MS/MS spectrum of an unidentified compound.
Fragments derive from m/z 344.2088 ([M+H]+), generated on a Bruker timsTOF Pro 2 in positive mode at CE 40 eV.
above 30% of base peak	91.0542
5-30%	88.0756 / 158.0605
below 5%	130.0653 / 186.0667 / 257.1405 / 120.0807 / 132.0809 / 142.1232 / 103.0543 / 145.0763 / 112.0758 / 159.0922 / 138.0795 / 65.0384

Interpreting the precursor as [M+H]+ gives M = 344.2088 - 1.0073, i.e. 343.2015 Da.
We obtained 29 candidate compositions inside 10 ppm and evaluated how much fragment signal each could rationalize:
C18H25N5O2 +2.0 ppm, 99%
C16H30N3O3P -2.8 ppm, 84%
C13H26ClN9 +4.5 ppm, 85%
Best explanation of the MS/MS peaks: C18H25N5O2 (+2.0 ppm, RDBE 9).
Sub-formulas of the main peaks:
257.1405 C14H17N4O+, loss of morpholine (C4H9NO)
186.0667 C10H8N3O+, loss of C8H18N2O
91.0542 C7H7+, loss of C11H19N5O2; benzyl/tropylium
88.0756 C4H10NO+, loss of C14H16N4O
Final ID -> CC(C)(CNC(=O)c1cn(Cc2ccccc2)nn1)N1CCOCC1 | C18H25N5O2
